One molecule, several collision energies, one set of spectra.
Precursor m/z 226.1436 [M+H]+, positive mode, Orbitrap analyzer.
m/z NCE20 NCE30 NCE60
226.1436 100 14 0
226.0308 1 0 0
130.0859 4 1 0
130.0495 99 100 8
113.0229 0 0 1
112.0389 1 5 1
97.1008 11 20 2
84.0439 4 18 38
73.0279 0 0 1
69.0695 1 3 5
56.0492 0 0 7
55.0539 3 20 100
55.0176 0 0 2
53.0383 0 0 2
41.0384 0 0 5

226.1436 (C12H20NO3+) is most intense at low collision energy but is overtaken by 55.0539 (C4H7+) at high collision energy.
Formula: C12H19NO3
Smiles: CC1CCC(N2CC(C(=O)O)CC2=O)CC1
